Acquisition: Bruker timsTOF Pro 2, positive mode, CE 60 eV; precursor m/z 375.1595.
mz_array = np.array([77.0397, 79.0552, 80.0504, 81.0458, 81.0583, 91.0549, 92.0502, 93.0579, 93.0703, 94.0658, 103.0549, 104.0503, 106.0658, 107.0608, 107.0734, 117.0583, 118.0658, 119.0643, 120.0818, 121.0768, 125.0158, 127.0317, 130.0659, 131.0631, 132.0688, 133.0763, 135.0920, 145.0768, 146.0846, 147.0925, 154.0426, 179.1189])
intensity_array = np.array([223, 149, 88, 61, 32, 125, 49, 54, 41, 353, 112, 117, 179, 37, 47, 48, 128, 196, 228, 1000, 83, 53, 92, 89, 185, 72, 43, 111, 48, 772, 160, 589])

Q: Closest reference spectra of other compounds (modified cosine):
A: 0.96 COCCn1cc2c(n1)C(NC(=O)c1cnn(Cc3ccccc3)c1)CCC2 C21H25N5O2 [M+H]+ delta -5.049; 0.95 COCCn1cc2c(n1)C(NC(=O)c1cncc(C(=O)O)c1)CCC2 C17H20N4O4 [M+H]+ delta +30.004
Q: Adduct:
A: [M+H]+
Q: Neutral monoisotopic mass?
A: 374.1510
Q: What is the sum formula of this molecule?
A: C19H23ClN4O2
Q: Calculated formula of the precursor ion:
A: C19H24ClN4O2+
Q: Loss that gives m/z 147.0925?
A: C10H13ClN2O2
Q: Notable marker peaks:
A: 91.0549 = benzyl/tropylium, 77.0397 = phenyl
Q: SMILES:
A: COCCn1cc2c(n1)C(NC(=O)N1Cc3cccc(Cl)c3C1)CCC2
